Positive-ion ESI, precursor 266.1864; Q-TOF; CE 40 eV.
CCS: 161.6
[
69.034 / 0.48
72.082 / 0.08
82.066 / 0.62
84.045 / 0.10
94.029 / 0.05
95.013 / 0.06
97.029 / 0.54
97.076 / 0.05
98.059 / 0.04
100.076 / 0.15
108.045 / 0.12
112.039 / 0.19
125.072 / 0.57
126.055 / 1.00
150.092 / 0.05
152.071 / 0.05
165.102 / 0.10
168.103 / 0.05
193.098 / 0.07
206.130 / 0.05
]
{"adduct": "[M+H]+", "formula": "C14H23N3O2", "fragments": "126.055 C6H8NO2+; 125.072 C6H9N2O+; 112.039 C5H6NO2+; 108.045 C6H6NO+; 100.076 C5H10NO+; 97.029 C5H5O2+; 82.066 C5H8N+; 69.034 C4H5O+", "smiles": "CCC(CC#N)NC(=O)C1(C(=O)N(C)C(C)C)CC1"}
